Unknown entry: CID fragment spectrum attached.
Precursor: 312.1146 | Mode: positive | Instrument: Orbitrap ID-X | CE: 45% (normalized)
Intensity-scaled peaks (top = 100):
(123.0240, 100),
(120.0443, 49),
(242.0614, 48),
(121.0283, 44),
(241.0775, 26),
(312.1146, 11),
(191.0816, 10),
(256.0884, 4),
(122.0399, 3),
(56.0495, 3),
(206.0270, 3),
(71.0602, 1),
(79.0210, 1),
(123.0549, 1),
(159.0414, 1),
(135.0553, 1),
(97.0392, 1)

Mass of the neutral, [M+H]+ basis: 312.1146 - 1.0073 = 311.1073 Da
The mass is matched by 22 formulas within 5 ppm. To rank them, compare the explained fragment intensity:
C17H14FN3O2 +1.0 ppm, 99%
C8H16F2N7O2P +0.7 ppm, 98%
C14H15F2N3O3 -2.6 ppm, 72%
C15H19FNO3P -4.3 ppm, 67%
C16H19ClFNO2 -4.9 ppm, 67%
Tie-break: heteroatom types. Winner C17H14FN3O2 (+1.0 ppm, RDBE 12); runner-up C8H16F2N7O2P needs more element kinds.
Which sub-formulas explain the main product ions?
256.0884 C14H11FN3O+, loss of C3H4O
123.0240 C7H4FO+, loss of C10H11N3O
120.0443 C7H6NO+, loss of C10H9FN2O
Which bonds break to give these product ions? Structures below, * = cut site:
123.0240 *C(=O)c1ccc(F)cc1
With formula C17H14FN3O2, the structure that explains the spectrum is CCc1nnc(-c2ccc(NC(=O)c3ccc(F)cc3)cc2)o1.
